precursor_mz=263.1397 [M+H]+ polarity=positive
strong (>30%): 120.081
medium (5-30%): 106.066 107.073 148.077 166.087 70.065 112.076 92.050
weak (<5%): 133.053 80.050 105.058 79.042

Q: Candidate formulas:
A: C14H18N2O3 (+2.6 ppm), C13H23ClO3 (-4.4 ppm), C9H19ClN6O (+5.9 ppm); 13 CHNOPSFCl formulas within 10 ppm
Q: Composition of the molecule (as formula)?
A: C14H18N2O3
Q: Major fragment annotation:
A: 120.081 C8H10N+; 107.073 C7H9N+; 106.066 C7H8N+
Q: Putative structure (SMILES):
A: CC(CC(=O)N1CCCC1C(=O)O)c1ccncc1
Q: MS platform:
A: Bruker timsTOF Pro 2
Q: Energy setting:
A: 40 eV
Q: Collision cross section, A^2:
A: 159.3
